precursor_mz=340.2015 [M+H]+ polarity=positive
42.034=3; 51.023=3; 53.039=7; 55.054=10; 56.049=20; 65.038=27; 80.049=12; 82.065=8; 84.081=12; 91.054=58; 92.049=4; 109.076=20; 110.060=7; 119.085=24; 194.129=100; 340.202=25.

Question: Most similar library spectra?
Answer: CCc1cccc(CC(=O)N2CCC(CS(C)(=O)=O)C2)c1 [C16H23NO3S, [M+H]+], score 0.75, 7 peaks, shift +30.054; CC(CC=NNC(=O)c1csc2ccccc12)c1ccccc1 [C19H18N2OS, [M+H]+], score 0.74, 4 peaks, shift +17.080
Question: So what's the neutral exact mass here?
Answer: 339.1947
Question: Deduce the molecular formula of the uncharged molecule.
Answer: C20H25N3O2
Question: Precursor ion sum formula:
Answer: C20H26N3O2+
Question: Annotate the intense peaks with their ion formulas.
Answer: 194.129 C10H16N3O+, 91.054 C7H7+, 65.038 C5H5+
Question: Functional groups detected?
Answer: amide; benzene ring; piperidine
Question: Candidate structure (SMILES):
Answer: CCC(C(=O)N1CCC(c2nnc(C3CC3)o2)CC1)c1ccccc1
Question: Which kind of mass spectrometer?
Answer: Orbitrap ID-X, MSn scans merged into one pseudo-MS2
Question: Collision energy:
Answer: merged NCE 20/30/40/60
